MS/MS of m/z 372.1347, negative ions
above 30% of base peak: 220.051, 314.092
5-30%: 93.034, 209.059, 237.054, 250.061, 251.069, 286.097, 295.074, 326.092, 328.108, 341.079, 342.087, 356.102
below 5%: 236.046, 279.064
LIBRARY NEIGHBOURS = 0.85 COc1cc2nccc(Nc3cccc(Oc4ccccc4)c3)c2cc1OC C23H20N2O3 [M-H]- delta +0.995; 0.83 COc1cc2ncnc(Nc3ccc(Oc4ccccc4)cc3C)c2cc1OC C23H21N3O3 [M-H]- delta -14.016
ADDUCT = [M-H]-
FORMULA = C22H19N3O3
SMILES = COc1cc2ncnc(Nc3ccc(Oc4ccccc4)cc3)c2cc1OC
INSTRUMENT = Orbitrap ID-X
COLLISION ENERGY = 60% (normalized)
